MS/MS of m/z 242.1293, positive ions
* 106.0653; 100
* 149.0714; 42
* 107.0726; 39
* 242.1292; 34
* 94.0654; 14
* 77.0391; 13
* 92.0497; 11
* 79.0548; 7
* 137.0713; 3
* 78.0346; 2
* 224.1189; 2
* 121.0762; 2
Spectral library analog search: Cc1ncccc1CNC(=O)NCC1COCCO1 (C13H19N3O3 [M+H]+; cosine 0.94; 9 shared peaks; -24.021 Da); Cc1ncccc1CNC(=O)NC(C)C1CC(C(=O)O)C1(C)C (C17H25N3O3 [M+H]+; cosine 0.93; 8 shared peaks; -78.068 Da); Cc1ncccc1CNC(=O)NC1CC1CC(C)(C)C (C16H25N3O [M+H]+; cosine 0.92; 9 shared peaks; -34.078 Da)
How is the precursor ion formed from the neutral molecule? [M+H]+
What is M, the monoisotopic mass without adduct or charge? 241.1215
Formula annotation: C14H15N3O
Precursor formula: C14H16N3O+
SMILES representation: Cc1ccc(CNC(=O)c2cccc(C)n2)cn1
Instrument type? Bruker timsTOF Pro 2
CE: stepped 20/40/60 eV
Collision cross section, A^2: 161.1
